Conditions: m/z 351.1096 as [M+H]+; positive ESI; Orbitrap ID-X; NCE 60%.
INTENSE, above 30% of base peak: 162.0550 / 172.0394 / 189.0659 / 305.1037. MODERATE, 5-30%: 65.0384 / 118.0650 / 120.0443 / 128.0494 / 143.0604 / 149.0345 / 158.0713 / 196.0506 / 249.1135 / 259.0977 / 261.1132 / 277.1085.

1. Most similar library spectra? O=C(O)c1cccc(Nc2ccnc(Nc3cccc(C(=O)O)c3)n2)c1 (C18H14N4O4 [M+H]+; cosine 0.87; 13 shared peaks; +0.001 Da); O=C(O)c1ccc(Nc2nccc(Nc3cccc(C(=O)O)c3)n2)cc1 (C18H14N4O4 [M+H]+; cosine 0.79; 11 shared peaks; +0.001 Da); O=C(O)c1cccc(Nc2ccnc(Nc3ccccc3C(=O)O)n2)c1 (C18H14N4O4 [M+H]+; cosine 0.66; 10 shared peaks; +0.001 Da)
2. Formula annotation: C18H14N4O4
3. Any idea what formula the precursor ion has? C18H15N4O4+
4. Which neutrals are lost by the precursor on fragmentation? CH2O2 (formic acid (or H2O + CO)) to 305.1037
5. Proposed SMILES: O=C(O)c1ccc(Nc2ccnc(Nc3cccc(C(=O)O)c3)n2)cc1
